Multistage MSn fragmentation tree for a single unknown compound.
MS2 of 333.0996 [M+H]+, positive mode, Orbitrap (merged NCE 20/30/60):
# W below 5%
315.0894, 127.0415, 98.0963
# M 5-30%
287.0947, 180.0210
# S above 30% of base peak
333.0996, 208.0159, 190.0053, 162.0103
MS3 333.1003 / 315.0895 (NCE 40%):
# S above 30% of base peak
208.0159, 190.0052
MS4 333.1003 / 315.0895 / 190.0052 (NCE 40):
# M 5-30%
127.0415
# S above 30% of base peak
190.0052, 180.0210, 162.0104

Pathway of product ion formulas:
C17H18ClN2O3+, minus H2O gives C17H16ClN2O2+, minus C7H11NO gives C10H5ClNO+
1. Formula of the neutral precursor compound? C17H17ClN2O3
2. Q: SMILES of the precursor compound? CC1(C(=O)O)CCCN(C(=O)c2ccc(Cl)c3cccnc23)C1
